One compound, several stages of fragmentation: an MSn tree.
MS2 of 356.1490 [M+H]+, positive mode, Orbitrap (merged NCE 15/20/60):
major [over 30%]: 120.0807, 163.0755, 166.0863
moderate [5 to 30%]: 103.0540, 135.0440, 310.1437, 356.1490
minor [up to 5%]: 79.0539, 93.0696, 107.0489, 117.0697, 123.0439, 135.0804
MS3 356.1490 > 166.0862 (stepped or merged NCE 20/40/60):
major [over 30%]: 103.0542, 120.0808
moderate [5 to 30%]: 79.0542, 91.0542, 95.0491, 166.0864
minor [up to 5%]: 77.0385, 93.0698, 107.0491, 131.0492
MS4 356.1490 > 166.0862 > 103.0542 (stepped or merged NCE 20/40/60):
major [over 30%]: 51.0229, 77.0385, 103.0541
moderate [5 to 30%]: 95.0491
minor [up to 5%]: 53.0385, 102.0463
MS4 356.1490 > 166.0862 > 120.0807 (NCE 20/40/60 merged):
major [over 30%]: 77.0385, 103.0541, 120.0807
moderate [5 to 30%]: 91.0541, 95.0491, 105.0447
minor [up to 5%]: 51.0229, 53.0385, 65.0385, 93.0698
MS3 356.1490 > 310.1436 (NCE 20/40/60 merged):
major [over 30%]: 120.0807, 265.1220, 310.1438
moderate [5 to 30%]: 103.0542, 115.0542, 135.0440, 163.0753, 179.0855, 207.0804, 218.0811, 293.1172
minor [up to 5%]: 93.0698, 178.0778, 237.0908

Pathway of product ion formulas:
C20H22NO5+ -(C11H10O3)-> C9H12NO2+ -(CH5NO2)-> C8H7+
C20H22NO5+ -(C11H10O3)-> C9H12NO2+ -(CH2O2)-> C8H10N+
C20H22NO5+ -(CH2O2)-> C19H20NO3+
Question: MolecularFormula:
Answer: C20H21NO5
Question: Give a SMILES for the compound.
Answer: O=C(Cc1ccc2c(c1)OCCCO2)NC(Cc1ccccc1)C(=O)O
